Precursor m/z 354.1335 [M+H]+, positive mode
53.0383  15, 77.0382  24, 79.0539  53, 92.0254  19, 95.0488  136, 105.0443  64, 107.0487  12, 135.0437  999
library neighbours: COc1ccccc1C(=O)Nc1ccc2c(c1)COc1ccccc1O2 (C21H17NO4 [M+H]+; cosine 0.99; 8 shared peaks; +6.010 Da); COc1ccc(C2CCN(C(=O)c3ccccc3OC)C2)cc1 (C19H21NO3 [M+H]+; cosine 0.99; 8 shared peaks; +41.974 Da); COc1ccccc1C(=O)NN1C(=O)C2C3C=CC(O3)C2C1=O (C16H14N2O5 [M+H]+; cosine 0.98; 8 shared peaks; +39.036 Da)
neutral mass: 353.1263
formula: C20H19NO5
class: Organoheterocyclic compounds / Benzofurans
smiles: CCOC(=O)c1oc2cc(NC(=O)c3ccccc3OC)ccc2c1C
instrument: Orbitrap ID-X
collision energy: NCE 60%
